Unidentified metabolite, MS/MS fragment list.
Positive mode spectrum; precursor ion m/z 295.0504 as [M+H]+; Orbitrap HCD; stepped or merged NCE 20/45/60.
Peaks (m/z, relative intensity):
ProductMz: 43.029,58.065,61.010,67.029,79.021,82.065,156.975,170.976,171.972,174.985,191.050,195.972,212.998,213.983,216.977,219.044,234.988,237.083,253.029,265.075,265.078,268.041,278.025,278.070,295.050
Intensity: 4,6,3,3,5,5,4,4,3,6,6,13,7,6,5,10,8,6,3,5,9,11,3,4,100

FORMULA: C13H12Cl2N4
CLASS: Pyrimidines and pyrimidine derivatives
GROUPS: aniline nitrogen; benzene ring; pyrimidine; aryl chloride
SMILES: Nc1nc(NC2CC2)cc(-c2cccc(Cl)c2Cl)n1
